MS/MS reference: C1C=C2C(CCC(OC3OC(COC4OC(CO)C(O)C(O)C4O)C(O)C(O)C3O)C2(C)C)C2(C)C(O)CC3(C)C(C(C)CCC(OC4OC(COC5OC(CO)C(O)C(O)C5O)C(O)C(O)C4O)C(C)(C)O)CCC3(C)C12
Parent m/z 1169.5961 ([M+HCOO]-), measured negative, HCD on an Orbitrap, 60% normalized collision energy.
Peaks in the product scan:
71.013:999 73.029:367 83.013:144 85.029:464 89.024:512 101.024:784 113.024:501
